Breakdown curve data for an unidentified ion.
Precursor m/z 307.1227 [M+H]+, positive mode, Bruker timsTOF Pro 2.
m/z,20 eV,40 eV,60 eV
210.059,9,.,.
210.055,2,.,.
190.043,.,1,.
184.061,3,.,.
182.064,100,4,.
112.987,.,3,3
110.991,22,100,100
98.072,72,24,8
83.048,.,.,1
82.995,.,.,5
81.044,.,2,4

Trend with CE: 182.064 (C9H12NOS+) dominant early, 110.991 (C5H3OS+) dominant late.
Q: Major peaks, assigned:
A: 182.064 C9H12NOS+, 110.991 C5H3OS+, 98.072 C4H8N3+
Q: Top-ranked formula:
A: C14H18N4O2S
Q: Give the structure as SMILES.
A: CC(C)C(NC(=O)c1cccs1)C(=O)Nc1ccn(C)n1
